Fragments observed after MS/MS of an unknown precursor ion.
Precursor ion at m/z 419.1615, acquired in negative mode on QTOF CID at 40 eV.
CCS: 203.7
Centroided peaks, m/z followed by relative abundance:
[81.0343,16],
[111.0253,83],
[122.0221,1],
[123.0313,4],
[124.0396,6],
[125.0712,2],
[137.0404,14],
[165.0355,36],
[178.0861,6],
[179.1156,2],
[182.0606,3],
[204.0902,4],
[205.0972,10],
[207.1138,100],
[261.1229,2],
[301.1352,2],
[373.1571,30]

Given [M+HCOO]-, one obtains M = 419.1615 - 44.9982 = 374.1633 Da.
Elemental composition C20H23FN2O4 (-2.4 ppm, RDBE 10), picked from 90 formulas within 10 ppm.
Explaining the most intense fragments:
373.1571 C20H22FN2O4-, loss of formic acid from the adduct (CH2O2)
207.1138 C11H15N2O2-, loss of C10H9FO4
165.0355 C9H6FO2-, loss of C12H18N2O4
111.0253 C6H4FO-, loss of C15H20N2O5
81.0343 C5H5O-, loss of C16H19FN2O5
Cleaved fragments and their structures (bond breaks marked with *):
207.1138 *N1CCC(NC(=O)c2ccoc2C)CC1
165.0355 *C(=O)C(C)Oc1cccc(F)c1
111.0253 *Oc1cccc(F)c1
81.0343 *c1ccoc1C
ID: Cc1occc1C(=O)NC1CCN(C(=O)C(C)Oc2cccc(F)c2)CC1  FORMULA: C20H23FN2O4
